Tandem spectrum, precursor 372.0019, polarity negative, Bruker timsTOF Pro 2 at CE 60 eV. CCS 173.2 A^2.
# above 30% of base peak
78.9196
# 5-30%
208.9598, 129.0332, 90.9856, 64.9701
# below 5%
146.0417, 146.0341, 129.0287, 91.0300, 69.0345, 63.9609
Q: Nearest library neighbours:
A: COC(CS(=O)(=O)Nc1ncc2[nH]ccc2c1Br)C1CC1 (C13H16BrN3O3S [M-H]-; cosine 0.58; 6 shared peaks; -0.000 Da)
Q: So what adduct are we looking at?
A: [M-H]-
Q: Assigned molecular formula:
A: C13H16BrN3O3S
Q: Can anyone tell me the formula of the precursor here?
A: C13H15BrN3O3S-
Q: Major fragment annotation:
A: 90.9856 C2H3O2S-; 78.9196 Br-; 64.9701 HO2S-
Q: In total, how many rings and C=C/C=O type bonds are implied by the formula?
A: 7
Q: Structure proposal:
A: O=S(=O)(CCOCC1CC1)Nc1ncc2[nH]ccc2c1Br
